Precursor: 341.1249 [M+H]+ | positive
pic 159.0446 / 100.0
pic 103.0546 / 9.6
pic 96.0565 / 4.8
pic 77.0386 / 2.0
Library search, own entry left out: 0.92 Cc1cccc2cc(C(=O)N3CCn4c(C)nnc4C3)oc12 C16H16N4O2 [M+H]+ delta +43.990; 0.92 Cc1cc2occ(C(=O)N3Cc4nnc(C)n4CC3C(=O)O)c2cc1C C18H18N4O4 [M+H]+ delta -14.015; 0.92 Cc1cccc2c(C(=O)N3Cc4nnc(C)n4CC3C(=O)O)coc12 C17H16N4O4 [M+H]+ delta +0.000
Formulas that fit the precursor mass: C17H22ClFN2S (0.0 ppm), C17H16N4O4 (+1.4 ppm), C10H13F5N8 (-2.1 ppm), C13H23F2N2O2PS (-2.8 ppm), C11H25N4O2PS2 (+5.8 ppm); 74 CHNOPSFCl formulas within 10 ppm
Based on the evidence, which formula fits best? C17H16N4O4
Which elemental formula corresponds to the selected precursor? C17H17N4O4+
Annotate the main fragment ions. 159.0446 C10H7O2+, 103.0546 C8H7+, 96.0565 C4H6N3+
Which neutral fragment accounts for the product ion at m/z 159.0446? C7H10N4O2
Substructure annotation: carboxylic acid, amide, benzene ring, furan
Can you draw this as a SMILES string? Cc1c(C(=O)N2Cc3nnc(C)n3CC2C(=O)O)oc2ccccc12
MS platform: Bruker timsTOF Pro 2
CE: 40 eV
CCS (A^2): 181.5
